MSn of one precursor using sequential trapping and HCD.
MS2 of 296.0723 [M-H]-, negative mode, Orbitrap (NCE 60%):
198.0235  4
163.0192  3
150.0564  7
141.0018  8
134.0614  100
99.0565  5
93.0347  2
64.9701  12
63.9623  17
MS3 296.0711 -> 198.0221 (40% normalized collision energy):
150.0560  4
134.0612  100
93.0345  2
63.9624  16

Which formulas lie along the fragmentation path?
C12H14N3O4S- -(C4H6N2O)-> C8H8NO3S-
FORMULA: C12H15N3O4S
SMILES: CNC(=O)c1cccc(S(=O)(=O)N2CCNC(=O)C2)c1
